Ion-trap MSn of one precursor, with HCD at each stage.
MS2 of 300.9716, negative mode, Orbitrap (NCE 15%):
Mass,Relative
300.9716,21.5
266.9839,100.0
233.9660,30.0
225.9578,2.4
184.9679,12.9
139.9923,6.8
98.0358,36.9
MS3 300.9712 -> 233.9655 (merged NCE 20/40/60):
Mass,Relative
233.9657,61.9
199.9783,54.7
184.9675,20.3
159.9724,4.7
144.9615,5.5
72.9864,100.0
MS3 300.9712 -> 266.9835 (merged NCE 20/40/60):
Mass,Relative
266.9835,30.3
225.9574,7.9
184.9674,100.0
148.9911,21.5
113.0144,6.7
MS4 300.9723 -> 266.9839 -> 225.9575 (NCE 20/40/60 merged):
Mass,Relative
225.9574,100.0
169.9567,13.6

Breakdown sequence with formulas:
C10H7Cl2N4OS- -(C3HNO)-> C7H6Cl2N3S-
C10H7Cl2N4OS- -(H2S)-> C10H5Cl2N4O- -(C2H3N)-> C8H2Cl2N3O-
Adduct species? [M-H]-. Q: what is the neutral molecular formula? C10H8Cl2N4OS. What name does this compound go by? iKIX1. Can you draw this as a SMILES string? N#CCC(=O)NNC(=S)Nc1ccc(Cl)c(Cl)c1.
